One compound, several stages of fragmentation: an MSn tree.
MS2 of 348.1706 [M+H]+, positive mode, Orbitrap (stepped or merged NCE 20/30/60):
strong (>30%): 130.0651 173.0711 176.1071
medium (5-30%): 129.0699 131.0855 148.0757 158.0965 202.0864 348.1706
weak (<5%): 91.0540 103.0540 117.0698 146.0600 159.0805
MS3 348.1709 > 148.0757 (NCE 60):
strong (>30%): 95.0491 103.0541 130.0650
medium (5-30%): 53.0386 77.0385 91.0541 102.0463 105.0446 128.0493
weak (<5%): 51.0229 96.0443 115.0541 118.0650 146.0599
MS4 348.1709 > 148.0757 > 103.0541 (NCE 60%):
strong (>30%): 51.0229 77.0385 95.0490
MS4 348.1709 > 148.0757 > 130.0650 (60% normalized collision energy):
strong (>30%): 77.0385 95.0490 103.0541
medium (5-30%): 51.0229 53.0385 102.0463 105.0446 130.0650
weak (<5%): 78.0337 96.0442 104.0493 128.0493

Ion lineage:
C21H22N3O2+ -(C12H12N2O)-> C9H10NO+ -(CH3NO)-> C8H7+
C21H22N3O2+ -(C12H12N2O)-> C9H10NO+ -(H2O)-> C9H8N+
formula	C21H21N3O2
smiles	O=C(NCc1cccc2cc[nH]c12)N1CCC2(C1)OCc1ccccc12
